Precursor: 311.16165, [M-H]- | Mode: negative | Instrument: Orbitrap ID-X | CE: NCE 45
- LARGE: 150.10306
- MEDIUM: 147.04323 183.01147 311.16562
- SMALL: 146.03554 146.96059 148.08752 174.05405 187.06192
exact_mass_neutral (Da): 312.1699. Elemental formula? C16H20N6O. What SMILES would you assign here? COc1ccc2[nH]c(CN3CCC(c4ncc[nH]4)CC3)nc2n1.
